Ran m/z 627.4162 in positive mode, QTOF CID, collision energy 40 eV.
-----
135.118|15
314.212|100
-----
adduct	[2M+H]+
formula	C20H27NO2
precursor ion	C40H55N2O4+
groups	amide; methoxy; benzene ring
smiles	COc1ccc(CCNC(=O)C23CC4CC(CC(C4)C2)C3)cc1
